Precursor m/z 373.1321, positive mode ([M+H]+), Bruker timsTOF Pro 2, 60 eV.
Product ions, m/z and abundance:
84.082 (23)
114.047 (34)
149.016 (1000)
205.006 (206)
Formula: C20H21ClN2O3
Groups: amide; benzene ring; piperidine; furan; aryl chloride
Smiles: O=C(NC1CC1)C1CCCN(C(=O)c2ccc(-c3ccccc3Cl)o2)C1
Name: 1-[5-(2-chlorophenyl)furan-2-carbonyl]-N-cyclopropylpiperidine-3-carboxamide
